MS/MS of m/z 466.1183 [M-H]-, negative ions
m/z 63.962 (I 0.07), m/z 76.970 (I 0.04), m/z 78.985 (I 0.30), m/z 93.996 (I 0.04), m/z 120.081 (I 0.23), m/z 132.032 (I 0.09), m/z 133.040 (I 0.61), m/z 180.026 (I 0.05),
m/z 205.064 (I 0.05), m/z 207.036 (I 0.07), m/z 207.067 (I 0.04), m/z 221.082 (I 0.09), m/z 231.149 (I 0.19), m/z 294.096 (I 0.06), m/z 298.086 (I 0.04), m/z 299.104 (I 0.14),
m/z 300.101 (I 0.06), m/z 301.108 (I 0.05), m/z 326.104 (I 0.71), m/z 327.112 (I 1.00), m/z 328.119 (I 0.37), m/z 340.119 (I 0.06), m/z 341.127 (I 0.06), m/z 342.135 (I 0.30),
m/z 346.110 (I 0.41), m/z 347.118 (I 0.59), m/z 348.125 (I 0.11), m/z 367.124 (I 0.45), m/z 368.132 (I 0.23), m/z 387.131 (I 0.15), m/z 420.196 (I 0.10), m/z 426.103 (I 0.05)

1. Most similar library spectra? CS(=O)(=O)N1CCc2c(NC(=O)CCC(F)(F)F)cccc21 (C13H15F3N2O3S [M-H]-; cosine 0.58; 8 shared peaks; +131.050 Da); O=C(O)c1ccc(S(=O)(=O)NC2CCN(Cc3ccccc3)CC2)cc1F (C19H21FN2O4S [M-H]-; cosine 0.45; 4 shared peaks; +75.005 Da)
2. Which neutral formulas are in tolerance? C16H32Cl2FN3O3S2 (+2.1 ppm), C21H19FN7O3P (-3.3 ppm), C20H20F3N5O3S (+3.6 ppm), C19H22ClF4N3O4 (+4.5 ppm); 156 CHNOPSFCl formulas within 5 ppm
3. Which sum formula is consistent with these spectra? C20H20F3N5O3S
4. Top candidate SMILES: CN(c1cccc(CNc2nc(Nc3ccc(O)cc3)ncc2C(F)(F)F)c1)S(C)(=O)=O
5. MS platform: Orbitrap ID-X
6. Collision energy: NCE 45
